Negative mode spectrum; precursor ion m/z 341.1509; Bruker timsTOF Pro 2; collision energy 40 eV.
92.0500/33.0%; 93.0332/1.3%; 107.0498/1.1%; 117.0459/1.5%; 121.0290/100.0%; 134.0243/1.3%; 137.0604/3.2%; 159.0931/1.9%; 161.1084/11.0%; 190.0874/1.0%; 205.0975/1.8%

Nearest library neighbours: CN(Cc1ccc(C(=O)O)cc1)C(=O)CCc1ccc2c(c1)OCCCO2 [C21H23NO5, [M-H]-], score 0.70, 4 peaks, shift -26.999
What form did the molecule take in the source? [M-H]-
Give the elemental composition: C19H22N2O4
Interpreted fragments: 161.1084 C10H13N2-, 121.0290 C7H5O2-, 92.0500 C6H6N-
Output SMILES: COc1ccc2c(c1)OC(C)(C)CN(Cc1ncccc1C(=O)O)C2
Compound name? 2-[(8-methoxy-2,2-dimethyl-2,3,4,5-tetrahydro-1,4-benzoxazepin-4-yl)methyl]pyridine-3-carboxylic acid
